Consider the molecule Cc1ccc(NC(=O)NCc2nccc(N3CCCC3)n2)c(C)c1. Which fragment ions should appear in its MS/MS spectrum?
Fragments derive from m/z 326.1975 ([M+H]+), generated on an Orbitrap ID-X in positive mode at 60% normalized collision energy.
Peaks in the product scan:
70.0648 48 C4H8N+
93.0444 10 C5H5N2+
133.0755 9 C8H9N2+
148.0865 17 C8H10N3+
150.1022 24 C8H12N3+
162.1023 15 C9H12N3+
179.1289 100 C9H15N4+
205.1083 36 C10H13N4O+
